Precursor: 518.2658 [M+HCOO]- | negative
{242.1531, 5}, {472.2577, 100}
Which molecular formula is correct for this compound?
C29H35N3O3
Key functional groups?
amide, lactam, benzene ring, indole
Proposed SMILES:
CCc1cccc2c3c([nH]c12)C(CC)(CC(=O)NCC1CC(=O)N(Cc2ccccc2)C1)OCC3
Instrument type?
Orbitrap ID-X
Which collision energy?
20% (normalized)
